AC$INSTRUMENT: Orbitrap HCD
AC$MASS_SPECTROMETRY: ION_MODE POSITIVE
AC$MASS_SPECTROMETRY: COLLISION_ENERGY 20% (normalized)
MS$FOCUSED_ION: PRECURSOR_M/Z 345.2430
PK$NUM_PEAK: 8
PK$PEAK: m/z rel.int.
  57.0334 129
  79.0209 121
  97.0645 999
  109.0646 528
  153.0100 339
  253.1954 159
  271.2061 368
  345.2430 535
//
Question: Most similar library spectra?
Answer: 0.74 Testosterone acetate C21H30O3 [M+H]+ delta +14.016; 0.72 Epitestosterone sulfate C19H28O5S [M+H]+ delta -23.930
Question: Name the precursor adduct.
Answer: [M+H]+
Question: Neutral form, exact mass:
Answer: 344.2351
Question: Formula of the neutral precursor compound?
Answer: C22H32O3
Question: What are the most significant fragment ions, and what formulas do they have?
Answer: 271.2061 C19H27O+; 253.1954 C19H25+; 109.0646 C7H9O+; 97.0645 C6H9O+; 57.0334 C3H5O+
Question: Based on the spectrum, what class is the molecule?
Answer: Lipids and lipid-like molecules > Steroids and steroid derivatives > Steroid esters
Question: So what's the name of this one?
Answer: testosterone propionate
Question: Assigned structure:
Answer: CCC(=O)OC1CCC2C3CCC4=CC(=O)CCC4(C)C3CCC12C
